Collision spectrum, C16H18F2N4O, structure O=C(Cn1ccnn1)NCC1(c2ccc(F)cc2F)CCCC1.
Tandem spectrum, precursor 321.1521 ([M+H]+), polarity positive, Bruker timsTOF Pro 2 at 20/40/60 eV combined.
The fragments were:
99.056	5
127.037	100
181.083	24
252.120	3
293.147	8
321.152	79
